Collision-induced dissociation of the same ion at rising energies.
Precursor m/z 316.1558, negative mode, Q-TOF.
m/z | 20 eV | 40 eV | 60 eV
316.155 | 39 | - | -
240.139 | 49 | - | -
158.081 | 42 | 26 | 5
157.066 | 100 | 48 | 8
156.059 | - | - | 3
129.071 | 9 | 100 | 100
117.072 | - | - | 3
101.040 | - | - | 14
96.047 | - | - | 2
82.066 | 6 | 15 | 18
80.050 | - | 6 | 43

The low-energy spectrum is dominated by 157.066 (C11H9O-), the high-energy spectrum by 129.071 (C10H9-).
Q: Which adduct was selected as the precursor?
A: [M-H]-
Q: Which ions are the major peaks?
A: 240.139 C16H18NO-; 158.081 C7H12NO3-; 157.066 C11H9O-; 129.071 C10H9-; 101.040 C8H5-; 82.066 C5H8N-; 80.050 C5H6N-
Q: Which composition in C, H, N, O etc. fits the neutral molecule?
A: C18H23NO4
Q: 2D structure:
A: COCC1(C(=O)O)CCCN1C(=O)CCC=Cc1ccccc1
